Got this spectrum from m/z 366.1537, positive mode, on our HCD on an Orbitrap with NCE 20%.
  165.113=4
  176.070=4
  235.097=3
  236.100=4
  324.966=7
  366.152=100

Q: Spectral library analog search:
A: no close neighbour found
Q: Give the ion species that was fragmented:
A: [M+Na]+
Q: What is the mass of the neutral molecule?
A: 343.1644
Q: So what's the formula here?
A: C17H21N5O3
Q: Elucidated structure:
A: Cc1ncn(CC(=O)NCCn2nc(C3CC3)ccc2=O)c(=O)c1C
